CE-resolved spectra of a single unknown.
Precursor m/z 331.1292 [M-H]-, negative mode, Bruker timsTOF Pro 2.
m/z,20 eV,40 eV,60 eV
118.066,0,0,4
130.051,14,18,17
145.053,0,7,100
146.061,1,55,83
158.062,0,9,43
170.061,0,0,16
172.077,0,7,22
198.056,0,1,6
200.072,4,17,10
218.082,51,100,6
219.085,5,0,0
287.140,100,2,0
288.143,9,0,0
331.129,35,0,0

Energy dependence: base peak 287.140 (C16H19N2O3-) at low CE -> 145.053 (C9H7NO-) at high CE.
1. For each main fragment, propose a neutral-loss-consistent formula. 287.140 C16H19N2O3-; 218.082 C12H12NO3-; 200.072 C12H10NO2-; 172.077 C11H10NO-; 170.061 C11H8NO-; 158.062 C10H8NO-; 146.061 C9H8NO-; 145.053 C9H7NO-
2. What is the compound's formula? C17H20N2O5
3. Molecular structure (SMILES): O=C1Cc2cc(CCCC(=O)N3CCOCC3C(=O)O)ccc2N1
